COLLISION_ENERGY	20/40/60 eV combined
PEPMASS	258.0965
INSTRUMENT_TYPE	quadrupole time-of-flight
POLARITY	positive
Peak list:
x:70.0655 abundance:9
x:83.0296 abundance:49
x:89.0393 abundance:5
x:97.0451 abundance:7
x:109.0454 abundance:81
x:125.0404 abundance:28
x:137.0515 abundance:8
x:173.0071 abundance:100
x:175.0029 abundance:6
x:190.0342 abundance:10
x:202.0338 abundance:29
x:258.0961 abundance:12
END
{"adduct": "[M+H-H2O]+", "neutral_mass": "275.0991", "formula": "C12H18FNO3S", "fragments": "202.0338 C8H9FNO2S+; 190.0342 C7H9FNO2S+; 173.0071 C7H6FO2S+; 137.0515 C4H11NO2S+; 109.0454 C7H6F+; 97.0451 C6H6F+; 70.0655 C4H8N+", "rdbe": "4", "smiles": "CCCC(O)CNS(=O)(=O)c1ccc(C)cc1F"}
